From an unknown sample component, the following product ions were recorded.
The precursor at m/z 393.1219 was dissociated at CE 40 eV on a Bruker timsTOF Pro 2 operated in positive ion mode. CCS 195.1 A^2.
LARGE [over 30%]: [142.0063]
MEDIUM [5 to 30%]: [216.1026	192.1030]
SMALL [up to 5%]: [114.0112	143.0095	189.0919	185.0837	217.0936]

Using [M+H]+, the arithmetic 393.1219 - 1.0073 gives 392.1146 Da for M.
Elemental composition C19H21ClN2O5 (+1.8 ppm, RDBE 10), picked from 162 formulas within 10 ppm.
Observed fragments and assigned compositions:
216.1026 C13H14NO2+, loss of C6H8ClNO3
192.1030 C11H14NO2+, loss of C8H8ClNO3
189.0919 C12H13O2+, loss of C7H9ClN2O3
185.0837 C9H14ClN2+, loss of C10H8O5
142.0063 C6H5ClNO+, loss of C13H17NO4
114.0112 C5H5ClN+, loss of C14H17NO5
Note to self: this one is COc1cc2c(cc1OC)C(CC(=O)O)N(C(=O)c1cc(Cl)cn1C)CC2, C19H21ClN2O5.
